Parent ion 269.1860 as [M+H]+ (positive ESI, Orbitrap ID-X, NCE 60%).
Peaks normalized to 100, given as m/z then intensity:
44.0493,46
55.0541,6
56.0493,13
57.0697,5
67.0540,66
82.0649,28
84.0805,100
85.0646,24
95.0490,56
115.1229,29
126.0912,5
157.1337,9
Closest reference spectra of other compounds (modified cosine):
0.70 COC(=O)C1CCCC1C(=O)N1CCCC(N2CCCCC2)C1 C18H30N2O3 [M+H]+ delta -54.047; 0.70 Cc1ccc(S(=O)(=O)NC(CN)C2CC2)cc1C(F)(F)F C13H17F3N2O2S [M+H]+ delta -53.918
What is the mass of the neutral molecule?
268.1787
Q: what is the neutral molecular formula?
C14H24N2O3
What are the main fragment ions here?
95.0490 C6H7O+, 84.0805 C5H10N+, 67.0540 C5H7+
Are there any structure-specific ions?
57.0697 = butyl cation
Structure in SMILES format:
CC(=O)N1CCC(CN(C)C(=O)C2(O)CCCC2)C1
